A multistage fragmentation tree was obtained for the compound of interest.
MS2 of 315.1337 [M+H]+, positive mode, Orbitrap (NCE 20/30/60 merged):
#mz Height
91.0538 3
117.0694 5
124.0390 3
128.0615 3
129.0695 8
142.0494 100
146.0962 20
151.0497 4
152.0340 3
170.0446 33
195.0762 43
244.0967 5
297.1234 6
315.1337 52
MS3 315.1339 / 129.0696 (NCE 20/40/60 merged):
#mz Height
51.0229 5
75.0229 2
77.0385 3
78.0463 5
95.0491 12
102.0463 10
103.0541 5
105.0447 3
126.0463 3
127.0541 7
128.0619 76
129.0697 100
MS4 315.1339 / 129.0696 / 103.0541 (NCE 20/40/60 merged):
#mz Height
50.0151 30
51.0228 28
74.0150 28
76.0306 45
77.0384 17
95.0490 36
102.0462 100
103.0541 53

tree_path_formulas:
C17H19N2O4+, minus C7H10N2O4 gives C10H9+, minus C2H2 gives C8H7+
Q: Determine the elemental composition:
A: C17H18N2O4
Q: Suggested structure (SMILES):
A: COc1c[nH]c(C(=O)N2CCOC(c3ccccc3)C2)cc1=O
